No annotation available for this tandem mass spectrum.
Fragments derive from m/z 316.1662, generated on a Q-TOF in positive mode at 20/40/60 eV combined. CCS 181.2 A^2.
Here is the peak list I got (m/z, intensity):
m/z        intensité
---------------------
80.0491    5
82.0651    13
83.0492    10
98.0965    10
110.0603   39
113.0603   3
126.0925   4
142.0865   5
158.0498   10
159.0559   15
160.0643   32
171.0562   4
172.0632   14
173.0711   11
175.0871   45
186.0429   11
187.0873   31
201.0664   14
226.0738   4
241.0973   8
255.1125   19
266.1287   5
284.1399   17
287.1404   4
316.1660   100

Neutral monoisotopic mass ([M+H]+): 316.1662 - 1.0073 = 315.1589 Da
Filtering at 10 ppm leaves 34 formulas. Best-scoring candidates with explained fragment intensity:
C10H21N9OS -0.2 ppm, 84%
C17H21N3O3 +2.0 ppm, 95%
C15H26NO4P -3.2 ppm, 87%
C13H25F3NO2P +4.5 ppm, 86%
C10H18FN9O2 +6.9 ppm, 89%
Formula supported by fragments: C17H21N3O3, +2.0 ppm, RDBE 9.
Subformula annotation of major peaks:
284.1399 C16H18N3O2+, loss of methanol (CH4O)
255.1125 C15H15N2O2+, loss of C2H7NO
187.0873 C11H11N2O+, loss of C6H11NO2
175.0871 C10H11N2O+, loss of C7H11NO2
160.0643 C9H8N2O+, loss of C8H14NO2
159.0559 C9H7N2O+, loss of C8H15NO2
110.0603 C6H8NO+, loss of C11H14N2O2
Product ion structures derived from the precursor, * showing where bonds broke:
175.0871 *Nc1ccc(OC)c2ncccc12
160.0643 *Nc1ccc(O*)c2ncccc12
159.0559 *Nc1ccc(O*)c2ncccc12
110.0603 *CC1(C(*)=O)CCNC1
Spectrum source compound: c12ncccc1c(NC(=O)C1(COC)CCNC1)ccc2OC, C17H21N3O3.
